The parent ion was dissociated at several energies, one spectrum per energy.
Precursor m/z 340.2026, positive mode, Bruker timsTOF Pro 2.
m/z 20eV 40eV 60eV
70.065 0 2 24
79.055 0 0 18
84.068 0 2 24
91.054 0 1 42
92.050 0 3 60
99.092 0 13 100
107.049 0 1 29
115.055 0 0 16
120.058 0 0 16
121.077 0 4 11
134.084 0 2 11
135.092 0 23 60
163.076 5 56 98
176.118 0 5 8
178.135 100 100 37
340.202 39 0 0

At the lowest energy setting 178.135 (C10H16N3+) is the base peak; at the highest, 99.092 (C5H11N2+) is.
ADDUCT: [M+H]+
FRAGMENTS: 178.135 C10H16N3+; 163.076 C10H11O2+; 135.092 C8H11N2+; 134.084 C8H10N2+; 121.077 C7H9N2+; 115.055 C9H7+; 99.092 C5H11N2+; 92.050 C6H6N+
FORMULA: C20H25N3O2
SMILES: CC(C)c1ccc(O)c(C(=O)N2CCN(Cc3ccccn3)CC2)c1
NAME: 4-(propan-2-yl)-2-{4-[(pyridin-2-yl)methyl]piperazine-1-carbonyl}phenol
